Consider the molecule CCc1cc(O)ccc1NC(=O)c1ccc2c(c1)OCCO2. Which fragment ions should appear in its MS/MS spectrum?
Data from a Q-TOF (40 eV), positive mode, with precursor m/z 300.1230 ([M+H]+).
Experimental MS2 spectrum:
91.055   29
107.013   93
135.045   186
136.076   102
137.060   54
146.061   72
163.040   999
CCS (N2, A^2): 171.5
